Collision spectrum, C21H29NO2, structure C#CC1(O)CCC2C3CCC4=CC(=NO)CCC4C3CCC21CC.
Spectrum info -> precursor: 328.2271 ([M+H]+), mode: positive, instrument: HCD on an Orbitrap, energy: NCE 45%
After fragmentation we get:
dominant: 98.0596 [C5H8NO+]	124.0752 [C7H10NO+]	328.2269 [C21H30NO2+]. intermediate: 79.0537 [C6H7+]	81.0695 [C6H9+]	91.0538 [C7H7+]	93.0694 [C7H9+]	105.0694 [C8H9+]	107.0850 [C8H11+]	117.0694 [C9H9+]	119.0851 [C9H11+]	131.0851 [C10H11+]	133.1008 [C10H13+]	143.0852 [C11H11+]	145.1008 [C11H13+]	260.2007 [C17H26NO+].
